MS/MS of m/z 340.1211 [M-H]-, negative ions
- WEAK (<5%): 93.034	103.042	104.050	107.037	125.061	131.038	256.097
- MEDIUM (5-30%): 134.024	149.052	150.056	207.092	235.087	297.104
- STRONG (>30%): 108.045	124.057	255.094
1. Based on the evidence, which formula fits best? C17H16FN5O2
2. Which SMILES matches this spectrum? CC(=O)Nc1ccccc1OCc1nnnn1-c1cc(C)ccc1F
3. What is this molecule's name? N-(2-{[1-(2-fluoro-5-methylphenyl)-1H-1,2,3,4-tetrazol-5-yl]methoxy}phenyl)acetamide
4. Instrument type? Bruker timsTOF Pro 2
5. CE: 20/40/60 eV combined
6. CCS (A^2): 168.9
